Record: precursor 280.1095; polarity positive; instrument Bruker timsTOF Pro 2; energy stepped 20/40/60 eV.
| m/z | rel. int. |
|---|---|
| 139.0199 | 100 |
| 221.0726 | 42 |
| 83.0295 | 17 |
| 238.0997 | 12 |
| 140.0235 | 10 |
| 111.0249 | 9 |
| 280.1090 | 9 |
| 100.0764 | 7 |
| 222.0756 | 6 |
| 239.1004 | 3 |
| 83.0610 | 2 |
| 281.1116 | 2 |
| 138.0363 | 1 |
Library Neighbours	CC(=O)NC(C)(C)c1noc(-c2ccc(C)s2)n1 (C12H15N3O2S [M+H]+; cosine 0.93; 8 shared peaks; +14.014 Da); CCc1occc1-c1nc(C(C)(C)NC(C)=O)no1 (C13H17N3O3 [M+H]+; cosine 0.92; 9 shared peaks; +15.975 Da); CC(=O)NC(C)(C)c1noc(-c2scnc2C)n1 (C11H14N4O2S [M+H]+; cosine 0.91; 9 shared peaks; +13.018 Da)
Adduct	[M+H]+
Neutral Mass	279.1019
Formula	C13H14FN3O3
Fragments	238.0997 C11H13FN3O2+; 221.0726 C11H10FN2O2+; 111.0249 C6H4FO+; 100.0764 C5H10NO+; 83.0295 C5H4F+
Rdbe	8
Groups	amide, phenol, benzene ring, aryl fluoride
Smiles	CC(=O)NC(C)(C)c1noc(-c2ccc(O)cc2F)n1
